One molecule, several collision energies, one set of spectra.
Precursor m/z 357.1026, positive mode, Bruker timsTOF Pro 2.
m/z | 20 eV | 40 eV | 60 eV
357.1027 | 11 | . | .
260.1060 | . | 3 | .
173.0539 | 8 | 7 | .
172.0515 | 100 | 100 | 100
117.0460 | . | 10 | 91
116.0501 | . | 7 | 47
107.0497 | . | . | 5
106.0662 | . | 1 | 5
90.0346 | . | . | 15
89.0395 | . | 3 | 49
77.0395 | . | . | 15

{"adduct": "[M+H]+", "fragments": "172.0515 C9H6N3O+; 116.0501 C8H6N+; 89.0395 C7H5+; 77.0395 C6H5+", "formula": "C17H16N4O3S", "smiles": "Cc1ccc(S(C)(=O)=O)cc1NC(=O)c1cnn(-c2ccccc2)n1"}
